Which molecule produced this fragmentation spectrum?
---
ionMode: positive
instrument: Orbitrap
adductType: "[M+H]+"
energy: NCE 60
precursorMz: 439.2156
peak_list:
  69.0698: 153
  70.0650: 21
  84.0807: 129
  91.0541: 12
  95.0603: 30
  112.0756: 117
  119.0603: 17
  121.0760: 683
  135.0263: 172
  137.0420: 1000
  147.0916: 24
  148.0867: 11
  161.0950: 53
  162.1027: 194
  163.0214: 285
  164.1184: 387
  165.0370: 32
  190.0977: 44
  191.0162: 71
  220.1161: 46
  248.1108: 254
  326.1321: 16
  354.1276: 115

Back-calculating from [M+H]+, 439.2156 - 1.0073 yields a neutral mass of 438.2083 Da.
formula_candidates=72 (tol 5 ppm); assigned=C24H30N4O2S; error=-1.4 ppm; rdbe=12
Can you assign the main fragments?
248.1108 C14H18NOS+, loss of C10H13N3O
164.1184 C9H14N3+, loss of C15H17NO2S
163.0214 C9H7OS+, loss of C15H24N4O
162.1027 C9H12N3+, loss of C15H19NO2S
137.0420 C8H9S+, loss of C16H22N4O2
135.0263 C8H7S+, loss of C16H24N4O2
121.0760 C7H9N2+, loss of C17H22N2O2S
Assign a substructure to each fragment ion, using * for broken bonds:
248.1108 *C1CCc2sc(C(=O)N3CCCCC3)cc2C1
164.1184 *N1CCN(c2ccccn2)CC1
162.1027 *N1CCN(c2ccccn2)CC1
137.0420 *c1cc2c(s1)CCC(*)C2
Spectrum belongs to 1-[2-(PIPERIDINE-1-CARBONYL)-4,5,6,7-TETRAHYDRO-1-BENZOTHIOPHENE-5-CARBONYL]-4-(PYRIDIN-2-YL)PIPERAZINE (C24H30N4O2S); structure given as O=C(C1CCc2sc(C(=O)N3CCCCC3)cc2C1)N1CCN(c2ccccn2)CC1.
Mirror-image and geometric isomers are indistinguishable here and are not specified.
